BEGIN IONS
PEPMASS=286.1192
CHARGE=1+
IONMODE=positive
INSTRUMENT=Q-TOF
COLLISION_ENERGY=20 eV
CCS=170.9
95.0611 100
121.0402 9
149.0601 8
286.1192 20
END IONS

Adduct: [M+H]+
Formula: C15H15N3O3
Smiles: O=C(NCc1cccc2c1OCCO2)Nc1ccncc1
